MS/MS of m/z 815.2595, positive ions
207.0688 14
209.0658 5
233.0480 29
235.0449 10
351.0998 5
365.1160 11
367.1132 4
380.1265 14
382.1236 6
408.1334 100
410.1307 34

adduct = [2M+H]+
formula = C20H18ClN7O
rdbe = 15
smiles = c1ccc(Cl)cc1-n1ncc(C(=O)Nc2cccc(-c3nnnn3C)c2)c1CC
instrument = Bruker timsTOF Pro 2
collision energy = 20/40/60 eV combined
ccs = 284.3
